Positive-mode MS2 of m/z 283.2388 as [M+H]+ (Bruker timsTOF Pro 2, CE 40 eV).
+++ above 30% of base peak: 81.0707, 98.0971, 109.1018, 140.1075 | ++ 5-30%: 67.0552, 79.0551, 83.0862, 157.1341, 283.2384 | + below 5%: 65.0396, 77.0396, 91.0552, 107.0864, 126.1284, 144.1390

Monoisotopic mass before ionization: 282.2307. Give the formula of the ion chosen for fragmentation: C16H31N2O2+. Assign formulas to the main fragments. 140.1075 C8H14NO+, 98.0971 C6H12N+, 81.0707 C6H9+. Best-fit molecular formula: C16H30N2O2. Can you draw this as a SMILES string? C(O)C1CCCCCC1NC1CCC(NC(C)=O)CC1. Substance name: N-(4-{[2-(hydroxymethyl)cycloheptyl]amino}cyclohexyl)acetamide.
